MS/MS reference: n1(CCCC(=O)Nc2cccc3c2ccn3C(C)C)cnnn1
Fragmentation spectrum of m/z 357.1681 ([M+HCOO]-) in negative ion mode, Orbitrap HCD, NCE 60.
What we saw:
**TALL (above 30% of base peak)** 69.020
**MEDIUM (5-30%)** 44.998, 130.053, 173.108
**SHORT (below 5%)** 41.014, 42.009, 109.040
